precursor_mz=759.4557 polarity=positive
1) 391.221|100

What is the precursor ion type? [2M+Na]+
Neutral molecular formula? C20H28N6O
MS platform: Bruker timsTOF Pro 2
Collision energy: 40 eV
CCS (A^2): 271.9
